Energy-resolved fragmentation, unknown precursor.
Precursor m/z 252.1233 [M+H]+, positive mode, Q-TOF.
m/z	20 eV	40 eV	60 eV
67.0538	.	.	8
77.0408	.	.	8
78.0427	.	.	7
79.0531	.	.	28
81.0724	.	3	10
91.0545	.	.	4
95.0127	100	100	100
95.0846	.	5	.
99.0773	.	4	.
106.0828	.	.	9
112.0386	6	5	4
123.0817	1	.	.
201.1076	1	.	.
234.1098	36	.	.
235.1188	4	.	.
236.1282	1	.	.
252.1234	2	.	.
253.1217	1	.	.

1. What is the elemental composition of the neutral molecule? C13H17NO4
2. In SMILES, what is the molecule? O=C(O)CC1CCCCC1NC(=O)c1ccco1
